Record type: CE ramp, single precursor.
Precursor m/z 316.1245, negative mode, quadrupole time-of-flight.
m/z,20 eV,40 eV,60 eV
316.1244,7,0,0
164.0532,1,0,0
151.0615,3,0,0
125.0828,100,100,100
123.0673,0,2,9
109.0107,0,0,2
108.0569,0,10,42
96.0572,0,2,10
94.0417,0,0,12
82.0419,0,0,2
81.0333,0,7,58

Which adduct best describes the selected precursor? [M-H]-. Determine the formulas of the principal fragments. 125.0828 C5H9N4-, 108.0569 C5H6N3-, 94.0417 C4H4N3-. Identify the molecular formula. C15H19N5OS. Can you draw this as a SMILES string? C1CC(NC(=O)NCCCc2nc[nH]n2)c2ccccc2S1.
